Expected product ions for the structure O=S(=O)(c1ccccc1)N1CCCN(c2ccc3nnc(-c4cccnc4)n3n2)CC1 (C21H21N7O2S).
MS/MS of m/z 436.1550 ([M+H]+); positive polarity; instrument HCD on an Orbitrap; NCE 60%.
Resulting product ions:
over 30% at m/z 198.0778 [C10H8N5+] 239.1046 [C12H11N6+] 227.1047 [C11H11N6+] 253.1201 [C13H13N6+] 267.1359 [C14H15N6+].
5 to 30% at m/z 225.0889 [C11H9N6+] 212.0936 69.0573 [C4H7N+] 68.0495 [C4H6N+] 294.1470 [C15H16N7+] 70.0652 [C4H8N+] 436.1552 [C21H22N7O2S+] 56.0496 [C3H6N+] 121.0763 98.0840 [C5H10N2+] 95.0492.
